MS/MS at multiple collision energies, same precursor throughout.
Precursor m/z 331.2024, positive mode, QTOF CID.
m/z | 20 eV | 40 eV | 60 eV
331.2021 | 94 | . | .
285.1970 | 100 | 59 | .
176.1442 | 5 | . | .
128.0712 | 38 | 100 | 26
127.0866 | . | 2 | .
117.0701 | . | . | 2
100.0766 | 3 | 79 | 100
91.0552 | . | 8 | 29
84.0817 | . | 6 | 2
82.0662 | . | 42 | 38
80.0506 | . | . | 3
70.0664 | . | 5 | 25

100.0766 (C5H10NO+) becomes the base peak at high energy, while 285.1970 (C18H25N2O+) holds that role at low energy.
Adduct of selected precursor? [M+H]+
Write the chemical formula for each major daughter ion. 285.1970 C18H25N2O+, 128.0712 C6H10NO2+, 100.0766 C5H10NO+, 91.0552 C7H7+, 82.0662 C5H8N+, 70.0664 C4H8N+
Give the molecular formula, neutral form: C19H26N2O3
Connectivity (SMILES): O=C(CN1CCCC1C(=O)O)NCC1(c2ccccc2)CCCC1
Compound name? (2R)-1-({[(1-phenylcyclopentyl)methyl]carbamoyl}methyl)pyrrolidine-2-carboxylic acid
